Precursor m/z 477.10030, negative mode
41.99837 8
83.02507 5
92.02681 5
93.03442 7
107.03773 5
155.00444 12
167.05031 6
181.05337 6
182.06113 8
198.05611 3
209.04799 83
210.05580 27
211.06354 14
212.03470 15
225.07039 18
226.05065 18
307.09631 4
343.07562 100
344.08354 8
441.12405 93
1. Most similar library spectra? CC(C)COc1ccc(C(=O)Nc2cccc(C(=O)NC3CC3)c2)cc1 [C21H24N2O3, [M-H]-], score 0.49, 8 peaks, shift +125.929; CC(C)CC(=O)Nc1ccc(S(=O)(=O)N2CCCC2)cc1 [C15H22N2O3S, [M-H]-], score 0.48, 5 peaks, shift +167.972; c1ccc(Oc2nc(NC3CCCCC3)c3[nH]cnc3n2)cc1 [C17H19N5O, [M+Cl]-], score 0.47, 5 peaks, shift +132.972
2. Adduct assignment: [M+Cl]-
3. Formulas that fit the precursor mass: C21H22N4O5S (-0.4 ppm), C21H28ClFN2OS2 (-1.5 ppm), C15H23N8O4PS (+1.9 ppm), C16H25F3N4O3S2 (-2.5 ppm), C12H22ClF2N10O2P (-2.8 ppm); 137 CHNOPSFCl formulas within 5 ppm
4. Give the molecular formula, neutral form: C21H22N4O5S
5. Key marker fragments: 41.99837 = cyanate
6. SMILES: C1CC1N(C)S(=O)(=O)c1ccc(NC(=O)c2ccc(OCc3noc(C)n3)cc2)cc1
7. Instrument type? Orbitrap ID-X, MSn scans merged into one pseudo-MS2
8. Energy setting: stepped or merged NCE 15/20/40/60
